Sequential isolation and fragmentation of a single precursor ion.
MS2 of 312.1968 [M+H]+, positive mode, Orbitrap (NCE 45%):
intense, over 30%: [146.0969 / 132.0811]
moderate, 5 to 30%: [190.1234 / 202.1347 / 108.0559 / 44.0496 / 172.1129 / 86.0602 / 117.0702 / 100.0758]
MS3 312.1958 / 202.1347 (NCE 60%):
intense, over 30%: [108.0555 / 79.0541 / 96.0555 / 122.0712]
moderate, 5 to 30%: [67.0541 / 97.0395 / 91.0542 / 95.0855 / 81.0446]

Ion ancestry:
C20H26NO2+, minus C6H8NO gives C14H18O+
Q: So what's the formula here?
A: C20H25NO2
Q: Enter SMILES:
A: OC(=O)C(CC(C)C)N(Cc1ccccc1)Cc1ccccc1
Q: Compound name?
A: N,N-dibenzylleucine
